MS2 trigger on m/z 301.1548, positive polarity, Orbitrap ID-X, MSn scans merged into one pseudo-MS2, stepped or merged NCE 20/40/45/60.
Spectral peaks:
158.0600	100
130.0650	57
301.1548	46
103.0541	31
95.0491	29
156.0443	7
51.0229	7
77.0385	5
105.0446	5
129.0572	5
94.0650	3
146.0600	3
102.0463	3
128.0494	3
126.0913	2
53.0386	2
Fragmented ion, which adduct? [M+H]+
Possible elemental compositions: C17H20N2O3 (+0.4 ppm), C14H24ClF3O (+2.5 ppm), C12H23F3N2OS (-2.7 ppm); 16 CHNOPSFCl formulas within 5 ppm
Empirical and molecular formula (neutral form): C17H20N2O3
Fragment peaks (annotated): 158.0600 C10H8NO+; 156.0443 C10H6NO+; 130.0650 C9H8N+; 95.0491 C6H7O+; 51.0229 C4H3+
Are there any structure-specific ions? 77.0385 = phenyl
Best-matching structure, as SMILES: COCC1(O)CCN(C(=O)c2cccc3cnccc23)CC1
